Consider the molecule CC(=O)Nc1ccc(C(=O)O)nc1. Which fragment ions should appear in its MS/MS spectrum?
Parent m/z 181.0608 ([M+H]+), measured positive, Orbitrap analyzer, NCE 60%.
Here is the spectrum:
54.034 39
56.049 26
66.034 18
80.049 100 C5H6N+
94.028 28 C5H4NO+
107.060 24 C6H7N2+
111.055 34 C5H7N2O+
135.055 37 C7H7N2O+
